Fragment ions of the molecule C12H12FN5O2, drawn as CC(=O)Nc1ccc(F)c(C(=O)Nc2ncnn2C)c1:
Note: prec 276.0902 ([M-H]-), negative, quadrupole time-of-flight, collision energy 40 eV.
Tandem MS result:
132.046 100.0 (C8H6NO-)
110.042 30.9 (C6H5FN-)
152.052 23.0 (C8H7FNO-)
82.030 15.4
90.035 12.6 (C6H4N-)
157.028 11.6
226.037 7.3 (C10H4N5O2-)
129.033 4.1
172.050 2.5
198.043 2.2
145.041 2.1
183.034 2.1
157.036 2.0
Ion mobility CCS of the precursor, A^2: 165.1
